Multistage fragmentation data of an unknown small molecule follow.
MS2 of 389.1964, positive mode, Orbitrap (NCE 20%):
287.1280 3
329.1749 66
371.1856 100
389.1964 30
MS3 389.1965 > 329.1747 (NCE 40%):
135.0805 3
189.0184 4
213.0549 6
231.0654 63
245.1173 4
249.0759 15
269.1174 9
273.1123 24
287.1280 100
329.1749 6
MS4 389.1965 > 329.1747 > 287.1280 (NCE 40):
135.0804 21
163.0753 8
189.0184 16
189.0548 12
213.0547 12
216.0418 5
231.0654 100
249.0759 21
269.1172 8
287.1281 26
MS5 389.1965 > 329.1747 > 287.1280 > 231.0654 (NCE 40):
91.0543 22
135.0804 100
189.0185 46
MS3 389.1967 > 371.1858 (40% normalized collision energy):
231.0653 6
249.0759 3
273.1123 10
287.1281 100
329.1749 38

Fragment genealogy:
C22H29O6+ -(C2H4O2)-> C20H25O4+ -(C3H6)-> C17H19O4+ -(C4H8)-> C13H11O4+
C22H29O6+ -(H2O)-> C22H27O5+
1. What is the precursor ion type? [M+H]+
2. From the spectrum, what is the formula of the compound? C22H28O6
3. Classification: 1-benzopyrans
4. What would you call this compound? Calolongic acid
5. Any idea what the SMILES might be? CCCC(CC(=O)O)c1c(O)c2c(c3c1OC(C)(C)C=C3)OC(C)C(C)C2=O
6. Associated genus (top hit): Calophyllum
